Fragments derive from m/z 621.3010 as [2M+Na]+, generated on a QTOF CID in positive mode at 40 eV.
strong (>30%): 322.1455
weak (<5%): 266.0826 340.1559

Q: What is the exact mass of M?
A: 299.1555
Q: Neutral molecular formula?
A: C15H25NO3S
Q: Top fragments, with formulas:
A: 322.1455 C15H25NNaO3S+; 266.0826 C11H17NNaO3S+
Q: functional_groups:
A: methoxy, sulfonamide, benzene ring
Q: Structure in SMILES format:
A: COc1cc(C)c(S(=O)(=O)NC(C)(C)C)cc1C(C)C
